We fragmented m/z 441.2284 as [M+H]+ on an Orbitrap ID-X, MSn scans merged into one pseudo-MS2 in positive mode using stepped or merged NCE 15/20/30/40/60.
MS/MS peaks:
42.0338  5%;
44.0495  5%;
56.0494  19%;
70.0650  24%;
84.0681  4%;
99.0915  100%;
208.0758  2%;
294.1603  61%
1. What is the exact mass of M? 440.2212
2. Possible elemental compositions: C27H28N4O2 (-0.2 ppm), C21H35F3O4S (+0.7 ppm), C22H28F4N4O (+2.7 ppm), C24H34F2O3S (+3.3 ppm), C12H26F6N10O (+3.6 ppm); 62 CHNOPSFCl formulas within 5 ppm
3. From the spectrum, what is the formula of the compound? C27H28N4O2
4. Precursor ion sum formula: C27H29N4O2+
5. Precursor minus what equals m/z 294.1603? C9H9NO
6. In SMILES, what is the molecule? O=C(NCCc1ccccc1)N1CCN(Cc2nc3cc(-c4ccccc4)ccc3o2)CC1
7. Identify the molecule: 4-[(5-phenyl-1,3-benzoxazol-2-yl)methyl]-N-(2-phenylethyl)piperazine-1-carboxamide
